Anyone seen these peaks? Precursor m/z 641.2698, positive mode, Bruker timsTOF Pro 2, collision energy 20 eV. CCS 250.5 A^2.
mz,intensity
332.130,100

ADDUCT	[2M+Na]+
FORMULA	C16H23NO3S
PRECURSOR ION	C32H46N2NaO6S2+
FRAGMENTS	332.130 C16H23NNaO3S+
